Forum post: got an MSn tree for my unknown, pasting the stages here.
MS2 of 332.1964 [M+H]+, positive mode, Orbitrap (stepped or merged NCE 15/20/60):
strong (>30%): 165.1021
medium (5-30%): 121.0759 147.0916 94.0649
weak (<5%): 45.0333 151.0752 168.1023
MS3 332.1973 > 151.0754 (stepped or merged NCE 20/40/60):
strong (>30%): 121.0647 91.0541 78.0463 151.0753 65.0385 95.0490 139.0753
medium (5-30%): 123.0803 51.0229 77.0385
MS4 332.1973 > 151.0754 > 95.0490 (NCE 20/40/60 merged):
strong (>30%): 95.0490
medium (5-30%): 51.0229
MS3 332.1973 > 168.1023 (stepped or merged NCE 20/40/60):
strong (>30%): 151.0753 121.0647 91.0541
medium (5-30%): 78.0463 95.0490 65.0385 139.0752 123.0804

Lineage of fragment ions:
C18H26N3O3+ -(C9H15N3O)-> C9H11O2+ -(C3H4O)-> C6H7O+
C18H26N3O3+ -(C9H12N2O)-> C9H14NO2+
{"formula": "C18H25N3O3", "smiles": "COc1ccc(OC)c(CNC2CCCc3c2cnn3CCO)c1"}
